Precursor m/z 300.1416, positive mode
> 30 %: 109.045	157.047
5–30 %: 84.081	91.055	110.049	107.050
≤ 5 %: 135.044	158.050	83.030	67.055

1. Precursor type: [M+H]+
2. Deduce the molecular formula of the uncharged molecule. C15H19F2NO3
3. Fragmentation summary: 157.047 C8H7F2O+; 135.044 C8H7O2+; 107.050 C7H7O+; 84.081 C5H10N+
4. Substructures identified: amide, methoxy, benzene ring
5. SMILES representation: COCC1CCC1NC(=O)Cc1ccccc1OC(F)F
6. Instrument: Bruker timsTOF Pro 2
7. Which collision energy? 40 eV
8. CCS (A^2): 159.9
